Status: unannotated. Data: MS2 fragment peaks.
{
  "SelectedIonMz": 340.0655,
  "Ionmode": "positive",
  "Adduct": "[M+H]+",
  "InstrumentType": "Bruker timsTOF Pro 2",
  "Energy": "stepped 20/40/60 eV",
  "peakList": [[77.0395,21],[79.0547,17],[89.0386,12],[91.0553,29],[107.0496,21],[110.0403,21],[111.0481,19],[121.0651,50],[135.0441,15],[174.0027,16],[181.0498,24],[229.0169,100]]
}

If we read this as [M+H]+, the neutral should be 340.0655 - 1.0073 = 339.0582 Da.
Elemental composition C15H14FNO5S (+1.6 ppm, RDBE 9), picked from 98 formulas within 10 ppm.
Explained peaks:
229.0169 C9H9O5S+, loss of C6H6FN
121.0651 C8H9O+, loss of C7H6FNO4S; methoxybenzyl
110.0403 C6H5FN+, loss of C9H10O5S
107.0496 C7H7O+, loss of C8H8FNO4S; hydroxybenzyl
79.0547 C6H7+, loss of C9H8FNO5S
Portions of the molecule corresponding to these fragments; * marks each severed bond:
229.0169 *S(=O)(=O)c1cc(CC(=O)O)ccc1OC
121.0651 *Cc1ccc(OC)c(*)c1
110.0403 *Nc1cccc(F)c1
107.0496 *c1ccc(OC)c(*)c1
So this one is 2-{3-[(3-fluorophenyl)sulfamoyl]-4-methoxyphenyl}acetic acid, C15H14FNO5S, with SMILES COc1ccc(CC(=O)O)cc1S(=O)(=O)Nc1cccc(F)c1.
